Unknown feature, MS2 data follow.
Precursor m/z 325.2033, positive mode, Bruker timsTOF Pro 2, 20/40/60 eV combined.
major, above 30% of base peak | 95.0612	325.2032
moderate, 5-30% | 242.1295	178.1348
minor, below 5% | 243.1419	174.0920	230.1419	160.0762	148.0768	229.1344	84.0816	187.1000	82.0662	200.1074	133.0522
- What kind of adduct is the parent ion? [M+H]+
- Elemental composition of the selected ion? C19H25N4O+
- Formula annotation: C19H24N4O
- Compound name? 5-methoxy-3-{1-[(1-methyl-1H-pyrazol-5-yl)methyl]piperidin-4-yl}-1H-indole
- Enter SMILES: COc1ccc2[nH]cc(C3CCN(Cc4ccnn4C)CC3)c2c1
